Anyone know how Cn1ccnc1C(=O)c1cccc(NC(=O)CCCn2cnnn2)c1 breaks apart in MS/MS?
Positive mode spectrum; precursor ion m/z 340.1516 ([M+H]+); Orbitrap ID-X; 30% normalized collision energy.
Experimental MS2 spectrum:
Dominant [>30%]: [270.1234 [C15H16N3O2+] 188.0704 [C11H10NO2+] 127.0499]
Intermediate [5-30%]: [312.1450 252.1130 [C15H14N3O+] 228.0764 [C12H10N3O2+] 227.0924 202.0971 [C11H12N3O+] 120.0441 [C7H6NO+] 83.0601 [C4H7N2+]]
Minor [<5%]: [144.0805 [C10H10N+] 109.0394 [C5H5N2O+]]
